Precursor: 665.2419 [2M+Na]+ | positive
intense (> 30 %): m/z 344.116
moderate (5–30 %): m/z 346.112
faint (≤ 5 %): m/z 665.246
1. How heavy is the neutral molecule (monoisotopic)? 321.1259
2. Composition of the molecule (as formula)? C14H19N5O2S
3. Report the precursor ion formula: C28H38N10NaO4S2+
4. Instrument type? Bruker timsTOF Pro 2
5. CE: 20 eV
6. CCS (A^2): 253.8
